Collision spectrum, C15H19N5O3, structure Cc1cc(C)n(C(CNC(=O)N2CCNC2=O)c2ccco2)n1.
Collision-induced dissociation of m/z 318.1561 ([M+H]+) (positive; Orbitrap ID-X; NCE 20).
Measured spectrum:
87.0551	138	C3H7N2O+
97.0758	32	C5H9N2+
110.0599	29	C6H8NO+
136.0392	68	C7H6NO2+
194.0924	36	C9H12N3O2+
222.0874	999	C10H12N3O3+
